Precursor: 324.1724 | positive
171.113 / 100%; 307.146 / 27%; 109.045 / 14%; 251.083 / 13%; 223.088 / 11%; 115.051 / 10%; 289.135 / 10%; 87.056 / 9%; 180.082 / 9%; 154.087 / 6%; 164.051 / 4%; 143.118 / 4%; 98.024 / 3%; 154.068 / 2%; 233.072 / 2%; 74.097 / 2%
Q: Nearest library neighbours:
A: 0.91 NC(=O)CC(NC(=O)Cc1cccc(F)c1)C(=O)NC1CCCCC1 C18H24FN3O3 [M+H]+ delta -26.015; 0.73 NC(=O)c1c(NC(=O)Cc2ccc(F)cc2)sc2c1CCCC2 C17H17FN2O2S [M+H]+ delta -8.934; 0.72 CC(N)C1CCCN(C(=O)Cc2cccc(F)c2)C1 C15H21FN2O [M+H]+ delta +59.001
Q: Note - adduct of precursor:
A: [M+H]+
Q: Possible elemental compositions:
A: C16H22FN3O3 (+1.9 ppm), C12H21N9S (+3.3 ppm), C16H25N3O2S (-5.0 ppm), C14H22ClN7 (+8.1 ppm); 27 CHNOPSFCl formulas within 10 ppm
Q: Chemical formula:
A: C16H22FN3O3
Q: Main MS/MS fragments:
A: 307.146 C16H20FN2O3+; 289.135 C16H18FN2O2+; 251.083 C12H12FN2O3+; 223.088 C11H12FN2O2+; 171.113 C8H15N2O2+; 115.051 C4H7N2O2+; 109.045 C7H6F+; 87.056 C3H7N2O+
Q: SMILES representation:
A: NC(=O)CC(NC(=O)Cc1cccc(F)c1)C(=O)NC(C)CC
Q: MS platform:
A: Bruker timsTOF Pro 2
Q: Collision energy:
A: 20 eV
Q: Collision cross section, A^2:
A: 175.3
